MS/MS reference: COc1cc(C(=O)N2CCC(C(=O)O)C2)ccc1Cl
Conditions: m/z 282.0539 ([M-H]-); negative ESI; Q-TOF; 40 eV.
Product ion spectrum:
{"msms": [[125.989, 7, "C6H3ClO-"], [141.011, 100, "C7H6ClO-"], [182.001, 9, "C8H5ClNO2-"], [184.017, 18, "C8H7ClNO2-"], [238.064, 7, "C12H13ClNO2-"]]}
CCS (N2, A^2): 163.7
